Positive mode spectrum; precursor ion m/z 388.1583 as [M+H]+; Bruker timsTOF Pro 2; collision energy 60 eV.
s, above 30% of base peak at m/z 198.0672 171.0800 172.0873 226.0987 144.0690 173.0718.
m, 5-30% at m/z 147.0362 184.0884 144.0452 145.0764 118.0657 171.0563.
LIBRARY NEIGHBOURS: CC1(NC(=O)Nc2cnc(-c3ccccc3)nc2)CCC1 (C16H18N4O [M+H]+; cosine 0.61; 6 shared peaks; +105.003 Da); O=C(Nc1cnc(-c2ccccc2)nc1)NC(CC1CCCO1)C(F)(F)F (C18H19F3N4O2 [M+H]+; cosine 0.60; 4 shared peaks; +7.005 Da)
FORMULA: C22H18FN5O
SMILES: N#Cc1ccc(N2CCC(C(=O)Nc3ccc(-c4cncnc4)cc3)C2)c(F)c1
